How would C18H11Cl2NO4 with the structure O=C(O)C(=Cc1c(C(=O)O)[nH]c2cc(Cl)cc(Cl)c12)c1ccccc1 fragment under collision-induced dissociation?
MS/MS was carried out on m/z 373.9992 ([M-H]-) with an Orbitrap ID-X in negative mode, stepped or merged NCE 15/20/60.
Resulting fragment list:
373.9972;0.073,330.0077;0.813,327.9922;0.166,286.0183;1.000,284.0027;0.198,250.0418;0.089,248.0262;0.081,214.0654;0.064,183.9720;0.025
